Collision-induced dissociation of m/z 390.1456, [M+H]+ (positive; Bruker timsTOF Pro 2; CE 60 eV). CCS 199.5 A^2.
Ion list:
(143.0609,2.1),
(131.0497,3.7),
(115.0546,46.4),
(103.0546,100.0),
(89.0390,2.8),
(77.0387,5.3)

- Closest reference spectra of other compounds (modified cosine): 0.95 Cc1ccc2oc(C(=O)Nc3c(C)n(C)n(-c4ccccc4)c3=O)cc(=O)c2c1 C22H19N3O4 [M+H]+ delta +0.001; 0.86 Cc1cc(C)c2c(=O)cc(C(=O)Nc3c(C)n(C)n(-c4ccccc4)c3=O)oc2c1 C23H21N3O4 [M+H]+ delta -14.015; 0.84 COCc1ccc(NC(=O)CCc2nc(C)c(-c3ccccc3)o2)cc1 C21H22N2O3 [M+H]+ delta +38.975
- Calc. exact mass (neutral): 389.1376
- Formula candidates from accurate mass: C11H24FN5O7S (+0.7 ppm), C22H19N3O4 (+2.0 ppm), C12H17F6N7O (-4.0 ppm), C15H16FN9O3 (+5.9 ppm), C13H26F2N3O4PS (+8.6 ppm); 119 CHNOPSFCl formulas within 10 ppm
- Identify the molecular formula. C22H19N3O4
- What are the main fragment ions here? 115.0546 C9H7+, 103.0546 C8H7+, 77.0387 C6H5+
- Substructure-indicative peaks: 77.0387 = phenyl
- Canonical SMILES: Cc1ccc2c(=O)cc(C(=O)Nc3c(C)n(C)n(-c4ccccc4)c3=O)oc2c1
